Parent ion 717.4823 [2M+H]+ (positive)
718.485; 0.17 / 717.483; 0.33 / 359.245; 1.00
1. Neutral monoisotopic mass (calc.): 358.2369
2. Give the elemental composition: C20H30N4O2
3. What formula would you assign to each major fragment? 359.245 C20H31N4O2+
4. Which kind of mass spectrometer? Bruker timsTOF Pro 2
5. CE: 20 eV
6. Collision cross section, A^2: 262.1
